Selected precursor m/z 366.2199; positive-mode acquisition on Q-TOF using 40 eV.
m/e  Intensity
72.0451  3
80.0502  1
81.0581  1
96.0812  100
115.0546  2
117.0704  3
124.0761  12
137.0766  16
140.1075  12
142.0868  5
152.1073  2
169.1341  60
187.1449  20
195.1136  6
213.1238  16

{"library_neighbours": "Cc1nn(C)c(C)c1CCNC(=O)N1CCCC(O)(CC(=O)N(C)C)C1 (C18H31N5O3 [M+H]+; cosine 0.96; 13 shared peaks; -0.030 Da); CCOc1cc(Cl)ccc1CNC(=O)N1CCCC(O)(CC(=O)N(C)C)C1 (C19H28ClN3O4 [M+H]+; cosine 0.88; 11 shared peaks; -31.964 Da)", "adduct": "[M+H]+", "candidate_formulas": "C19H28FN3O3 (+3.2 ppm), C16H33Cl2N5 (+3.6 ppm), C15H27N9S (+4.4 ppm); 36 CHNOPSFCl formulas within 10 ppm", "formula": "C19H28FN3O3", "fragments": "213.1238 C10H17N2O3+; 187.1449 C9H19N2O2+; 169.1341 C9H17N2O+; 137.0766 C9H10F+; 96.0812 C6H10N+", "smiles": "Cc1ccc(C(C)NC(=O)N2CCCC(O)(CC(=O)N(C)C)C2)cc1F", "name": "3-[(dimethylcarbamoyl)methyl]-N-[(1R)-1-(3-fluoro-4-methylphenyl)ethyl]-3-hydroxypiperidine-1-carboxamide"}
